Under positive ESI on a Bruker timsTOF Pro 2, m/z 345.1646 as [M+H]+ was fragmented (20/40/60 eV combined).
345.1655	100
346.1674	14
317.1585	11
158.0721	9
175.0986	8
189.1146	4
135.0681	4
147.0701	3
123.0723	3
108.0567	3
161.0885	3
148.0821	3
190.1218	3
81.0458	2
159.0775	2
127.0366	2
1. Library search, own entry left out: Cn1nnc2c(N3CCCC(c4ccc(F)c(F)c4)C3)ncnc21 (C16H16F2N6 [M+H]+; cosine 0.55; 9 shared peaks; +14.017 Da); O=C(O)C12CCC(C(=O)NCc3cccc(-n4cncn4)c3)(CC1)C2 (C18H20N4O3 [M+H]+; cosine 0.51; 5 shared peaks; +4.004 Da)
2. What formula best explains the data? C17H18F2N6
3. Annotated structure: c1(N2CCC(Cc3cc(F)cc(F)c3)CC2)ncnc2c1nnn2C
4. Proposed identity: 4-[(3,5-difluorophenyl)methyl]-1-{3-methyl-3H-[1,2,3]triazolo[4,5-d]pyrimidin-7-yl}piperidine
